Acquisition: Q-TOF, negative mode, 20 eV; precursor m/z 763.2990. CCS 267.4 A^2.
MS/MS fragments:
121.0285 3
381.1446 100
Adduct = [2M-H]-
Formula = C21H22N2O5
Groups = amide; lactam; phenol; methoxy; benzene ring
Name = 4-(8-hydroxy-2,3,4,5-tetrahydro-1,4-benzoxazepine-4-carbonyl)-1-(2-methoxyphenyl)pyrrolidin-2-one
Smiles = COc1ccccc1N1CC(C(=O)N2CCOc3cc(O)ccc3C2)CC1=O
